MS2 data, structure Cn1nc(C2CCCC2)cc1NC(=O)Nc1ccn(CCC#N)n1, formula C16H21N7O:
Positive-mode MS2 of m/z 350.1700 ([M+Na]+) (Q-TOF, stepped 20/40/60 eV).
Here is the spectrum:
m/z: 350.1695 185.0424 188.1144 203.0907 188.1205
height: 1.00 0.47 0.42 0.07 0.06
Ion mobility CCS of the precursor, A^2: 192.9
